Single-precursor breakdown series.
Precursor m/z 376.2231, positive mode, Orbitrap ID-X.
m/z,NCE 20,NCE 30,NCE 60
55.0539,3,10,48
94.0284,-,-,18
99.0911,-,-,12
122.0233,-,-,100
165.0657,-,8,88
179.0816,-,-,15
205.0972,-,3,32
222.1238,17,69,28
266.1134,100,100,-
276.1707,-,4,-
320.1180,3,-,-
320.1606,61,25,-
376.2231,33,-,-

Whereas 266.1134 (C12H16N3O4+) is the most intense fragment under gentle conditions, 122.0233 (C6H4NO2+) prevails under harsh ones.
{"adduct": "[M+H]+", "fragments": "320.1606 C16H22N3O4+; 266.1134 C12H16N3O4+; 222.1238 C11H16N3O2+; 205.0972 C11H13N2O2+; 179.0816 C9H11N2O2+; 165.0657 C8H9N2O2+; 122.0233 C6H4NO2+; 99.0911 C5H11N2+", "formula": "C20H29N3O4", "smiles": "CC1CN(C(=O)OC(C)(C)C)CCN1C(=O)c1ccnc(OCC2CC2)c1"}
